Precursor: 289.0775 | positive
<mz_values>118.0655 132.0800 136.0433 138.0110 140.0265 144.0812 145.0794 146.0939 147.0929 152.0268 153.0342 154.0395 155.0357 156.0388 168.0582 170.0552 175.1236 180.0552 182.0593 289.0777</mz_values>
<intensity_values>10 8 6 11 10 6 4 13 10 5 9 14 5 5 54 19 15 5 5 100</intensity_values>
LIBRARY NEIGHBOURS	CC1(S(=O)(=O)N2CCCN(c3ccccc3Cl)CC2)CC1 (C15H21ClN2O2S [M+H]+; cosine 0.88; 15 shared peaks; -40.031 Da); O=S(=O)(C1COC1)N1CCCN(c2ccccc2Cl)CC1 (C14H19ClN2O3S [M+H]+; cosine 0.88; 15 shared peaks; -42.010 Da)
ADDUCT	[M+H]+
FORMULA	C12H17ClN2O2S
SMILES	CS(=O)(=O)N1CCCN(c2ccccc2Cl)CC1
INSTRUMENT	Bruker timsTOF Pro 2
COLLISION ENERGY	20/40/60 eV combined
CCS	154.9
